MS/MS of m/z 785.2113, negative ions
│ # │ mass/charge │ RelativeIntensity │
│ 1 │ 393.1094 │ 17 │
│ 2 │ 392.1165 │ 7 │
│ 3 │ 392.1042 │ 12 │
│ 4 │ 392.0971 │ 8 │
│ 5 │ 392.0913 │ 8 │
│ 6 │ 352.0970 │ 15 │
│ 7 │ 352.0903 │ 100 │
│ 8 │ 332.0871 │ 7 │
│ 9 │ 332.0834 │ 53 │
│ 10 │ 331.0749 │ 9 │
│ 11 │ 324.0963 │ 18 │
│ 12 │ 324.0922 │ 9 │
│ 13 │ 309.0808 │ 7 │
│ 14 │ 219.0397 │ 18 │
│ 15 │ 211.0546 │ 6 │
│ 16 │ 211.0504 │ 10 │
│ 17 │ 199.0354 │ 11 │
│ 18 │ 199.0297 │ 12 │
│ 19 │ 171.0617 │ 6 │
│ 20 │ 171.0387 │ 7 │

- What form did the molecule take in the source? [2M-H]-
- Mass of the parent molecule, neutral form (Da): 393.1100
- Molecular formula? C19H15F4N3O2
- Which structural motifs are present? amide; benzene ring; pyrazole; trifluoromethyl; aryl fluoride
- Enter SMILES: Cc1ccc(-n2[nH]c(C(=O)NC(c3ccc(F)cc3)C(F)(F)F)cc2=O)cc1
- Instrument: Bruker timsTOF Pro 2
- Which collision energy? 60 eV
- Collision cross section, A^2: 273.7
